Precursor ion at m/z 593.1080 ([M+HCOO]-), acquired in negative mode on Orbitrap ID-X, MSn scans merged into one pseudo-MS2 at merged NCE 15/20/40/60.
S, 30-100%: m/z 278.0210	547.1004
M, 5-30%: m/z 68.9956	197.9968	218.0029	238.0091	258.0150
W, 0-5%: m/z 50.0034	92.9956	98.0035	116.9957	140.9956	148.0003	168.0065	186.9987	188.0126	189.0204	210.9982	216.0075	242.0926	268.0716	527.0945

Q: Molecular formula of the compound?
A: C23H16F8N4O3
Q: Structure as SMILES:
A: CNC(=O)c1cc(Oc2ccc(NC(=O)Nc3cc(C(F)(C(F)(F)F)C(F)(F)F)ccc3F)cc2)ccn1
Q: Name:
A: APS6-45
